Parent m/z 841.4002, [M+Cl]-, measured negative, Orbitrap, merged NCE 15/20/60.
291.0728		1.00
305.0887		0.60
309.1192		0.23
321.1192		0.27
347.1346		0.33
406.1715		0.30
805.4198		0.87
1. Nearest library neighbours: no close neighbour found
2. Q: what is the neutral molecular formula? C42H56F2N8O6
3. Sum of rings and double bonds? 18
4. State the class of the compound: Organic acids and derivatives > Carboxylic acids and derivatives > Amino acids, peptides, and analogues
5. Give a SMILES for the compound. CCC(NC(=O)C(C)NC)C(=O)N1CC(O)CC1Cc1c(-c2[nH]c3cc(F)ccc3c2CC2CC(O)CN2C(=O)C(CC)NC(=O)C(C)NC)[nH]c2cc(F)ccc12
6. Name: Birinapant
